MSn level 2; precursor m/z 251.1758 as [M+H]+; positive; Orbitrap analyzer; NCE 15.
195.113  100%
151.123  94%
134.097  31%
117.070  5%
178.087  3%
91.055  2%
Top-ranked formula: C14H22N2O2. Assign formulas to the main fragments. 195.113 C10H15N2O2+; 178.087 C10H12NO2+; 151.123 C9H15N2+; 134.097 C9H12N+; 117.070 C9H9+. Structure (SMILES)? CC(C)(C)OC(=O)NC(CN)Cc1ccccc1.
